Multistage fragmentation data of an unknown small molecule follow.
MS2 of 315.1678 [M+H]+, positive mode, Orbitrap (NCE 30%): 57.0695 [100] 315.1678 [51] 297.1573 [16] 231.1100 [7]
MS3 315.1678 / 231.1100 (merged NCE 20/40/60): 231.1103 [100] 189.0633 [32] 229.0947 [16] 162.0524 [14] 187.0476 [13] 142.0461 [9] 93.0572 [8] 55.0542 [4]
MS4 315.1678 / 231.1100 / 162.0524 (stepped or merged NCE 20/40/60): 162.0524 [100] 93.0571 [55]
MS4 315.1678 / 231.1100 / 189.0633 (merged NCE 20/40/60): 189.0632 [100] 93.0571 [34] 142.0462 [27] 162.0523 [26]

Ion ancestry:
C16H22F3N2O+, minus C5H8O gives C11H14F3N2+, minus C4H7N gives C7H7F3N+
C16H22F3N2O+, minus C5H8O gives C11H14F3N2+, minus C3H6 gives C8H8F3N2+
Formula	C16H21F3N2O
Smiles	CC(C)(C)C(=O)Nc1cc(C(F)(F)F)ccc1N1CCCC1
Name	2,2-dimethyl-N-[2-(1-pyrrolidinyl)-5-(trifluoromethyl)phenyl]propanamide
